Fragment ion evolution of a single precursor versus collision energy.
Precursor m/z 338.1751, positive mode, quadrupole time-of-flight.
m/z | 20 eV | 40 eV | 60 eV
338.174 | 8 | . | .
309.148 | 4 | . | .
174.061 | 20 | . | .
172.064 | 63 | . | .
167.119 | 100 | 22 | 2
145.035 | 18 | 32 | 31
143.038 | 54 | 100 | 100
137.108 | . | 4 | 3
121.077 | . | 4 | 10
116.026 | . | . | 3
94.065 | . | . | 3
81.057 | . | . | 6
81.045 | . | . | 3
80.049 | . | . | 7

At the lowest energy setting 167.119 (C9H15N2O+) is the base peak; at the highest, 143.038 (C6H8ClN2+) is.
Adduct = [M+H]+
Fragments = 172.064 C7H11ClN3+; 167.119 C9H15N2O+; 143.038 C6H8ClN2+; 121.077 C7H9N2+
Formula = C16H24ClN5O
Smiles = CCn1nccc1C1OCCC1CNCc1nn(C)c(C)c1Cl
